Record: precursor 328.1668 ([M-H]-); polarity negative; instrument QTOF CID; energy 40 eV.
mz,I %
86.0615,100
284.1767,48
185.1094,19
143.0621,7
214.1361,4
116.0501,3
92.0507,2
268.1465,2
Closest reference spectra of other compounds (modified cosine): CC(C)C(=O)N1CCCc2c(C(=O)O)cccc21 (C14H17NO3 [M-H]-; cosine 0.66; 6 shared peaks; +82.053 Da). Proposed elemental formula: C18H23N3O3. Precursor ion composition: C18H22N3O3-. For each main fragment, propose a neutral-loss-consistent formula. 284.1767 C17H22N3O-, 214.1361 C13H16N3-, 185.1094 C12H13N2-, 143.0621 C9H7N2-, 86.0615 C4H8NO-. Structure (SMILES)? CC(C)c1nn(-c2ccccc2)cc1CNC(=O)C(C)(C)C(=O)O.
